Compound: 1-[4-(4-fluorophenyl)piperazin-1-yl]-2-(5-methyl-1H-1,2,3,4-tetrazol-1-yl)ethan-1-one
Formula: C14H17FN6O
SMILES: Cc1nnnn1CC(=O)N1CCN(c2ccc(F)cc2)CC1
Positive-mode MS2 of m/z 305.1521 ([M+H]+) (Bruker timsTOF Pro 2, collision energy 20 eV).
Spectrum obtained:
<pre>
277.1468=100,
237.1277=15,
207.0936=19 <C11H12FN2O+>,
205.1143=85 <C12H14FN2+>,
179.0987=37 <C10H12FN2+>,
178.0907=14 <C10H11FN2+>,
177.0832=12 <C10H10FN2+>,
163.0798=17 <C10H10FN+>,
162.0723=9 <C10H9FN+>,
150.0726=10 <C9H9FN+>,
138.0721=17 <C8H9FN+>,
137.0645=16 <C8H8FN+>
</pre>
